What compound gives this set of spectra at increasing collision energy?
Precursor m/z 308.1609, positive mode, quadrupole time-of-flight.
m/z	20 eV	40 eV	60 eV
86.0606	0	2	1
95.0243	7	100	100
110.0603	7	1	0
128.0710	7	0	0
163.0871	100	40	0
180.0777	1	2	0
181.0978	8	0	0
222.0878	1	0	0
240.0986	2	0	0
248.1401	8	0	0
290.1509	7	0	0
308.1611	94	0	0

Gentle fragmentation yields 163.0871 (C9H11N2O+) as the main ion, while stronger fragmentation makes 95.0243 (C4H3N2O+) the main ion.
{"adduct": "[M+H]+", "fragments": "163.0871 C9H11N2O+; 95.0243 C4H3N2O+", "formula": "C15H21N3O4", "smiles": "O=C(O)CC1CN(C(=O)c2ccn(C3CCCC3)n2)CCO1"}
